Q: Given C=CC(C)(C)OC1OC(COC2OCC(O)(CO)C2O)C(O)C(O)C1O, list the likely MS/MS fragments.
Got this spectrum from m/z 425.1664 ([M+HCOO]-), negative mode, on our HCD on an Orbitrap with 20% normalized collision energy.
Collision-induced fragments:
abundant:
379.1587
less abundant:
247.1177 [C11H19O6-]
